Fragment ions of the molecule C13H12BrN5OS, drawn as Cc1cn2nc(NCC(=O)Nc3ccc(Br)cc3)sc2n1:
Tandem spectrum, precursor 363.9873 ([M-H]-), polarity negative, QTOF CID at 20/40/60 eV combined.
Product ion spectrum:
strong (>30%): 169.9609 251.9779
medium (5-30%): 78.9200 113.0174 363.9868
weak (<5%): 111.0022 194.9558
Ion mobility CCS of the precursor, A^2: 179.6
